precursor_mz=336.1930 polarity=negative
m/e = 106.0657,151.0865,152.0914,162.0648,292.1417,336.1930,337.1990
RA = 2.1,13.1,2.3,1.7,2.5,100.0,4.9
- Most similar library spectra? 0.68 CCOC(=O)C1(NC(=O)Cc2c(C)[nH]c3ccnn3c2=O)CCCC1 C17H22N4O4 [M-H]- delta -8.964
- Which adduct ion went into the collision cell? [M-H]-
- Neutral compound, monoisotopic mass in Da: 337.2002
- Which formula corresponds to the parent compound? C17H27N3O4
- Which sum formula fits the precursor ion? C17H26N3O4-
- Fragment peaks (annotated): 151.0865 C8H11N2O-
- What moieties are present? amide; methoxy; morpholine
- Structure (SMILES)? CCc1n[nH]c(=O)c(C(=O)N2CC(COC)OC(C)(C)C2)c1CC
- Which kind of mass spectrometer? Bruker timsTOF Pro 2
- Energy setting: 20/40/60 eV combined
- CCS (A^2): 184.1
